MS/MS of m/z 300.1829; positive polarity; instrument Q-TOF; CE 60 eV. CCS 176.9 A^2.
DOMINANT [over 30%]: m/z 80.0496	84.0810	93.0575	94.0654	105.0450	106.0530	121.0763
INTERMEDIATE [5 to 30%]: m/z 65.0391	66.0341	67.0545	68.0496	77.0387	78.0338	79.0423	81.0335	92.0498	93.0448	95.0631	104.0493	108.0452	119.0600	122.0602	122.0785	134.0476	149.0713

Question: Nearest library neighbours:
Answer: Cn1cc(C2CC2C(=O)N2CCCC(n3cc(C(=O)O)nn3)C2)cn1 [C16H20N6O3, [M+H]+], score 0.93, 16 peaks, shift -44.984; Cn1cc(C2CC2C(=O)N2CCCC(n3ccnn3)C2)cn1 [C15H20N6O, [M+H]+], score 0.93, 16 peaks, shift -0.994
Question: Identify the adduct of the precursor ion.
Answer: [M+H]+
Question: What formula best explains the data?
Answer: C16H21N5O
Question: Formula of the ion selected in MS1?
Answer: C16H22N5O+
Question: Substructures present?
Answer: amide; pyrrolidine; pyrazole
Question: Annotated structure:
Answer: Cn1cc(C2CC2C(=O)N2CCCC2Cn2cccn2)cn1
